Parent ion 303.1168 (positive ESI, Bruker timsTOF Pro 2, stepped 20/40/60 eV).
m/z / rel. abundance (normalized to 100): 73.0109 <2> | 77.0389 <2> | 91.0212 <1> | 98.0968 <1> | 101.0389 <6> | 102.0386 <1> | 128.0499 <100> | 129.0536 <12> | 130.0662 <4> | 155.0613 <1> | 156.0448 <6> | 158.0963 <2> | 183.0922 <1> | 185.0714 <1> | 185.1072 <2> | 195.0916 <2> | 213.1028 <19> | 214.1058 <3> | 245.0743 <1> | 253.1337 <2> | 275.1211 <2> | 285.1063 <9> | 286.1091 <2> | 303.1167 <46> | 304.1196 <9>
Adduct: [M+H]+
Neutral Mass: 302.1089
Formula: C16H18N2O2S
Groups: amide, benzene ring, pyridine
Smiles: CC1CN(C(=O)c2nccc3ccccc23)CC(C)S1=O
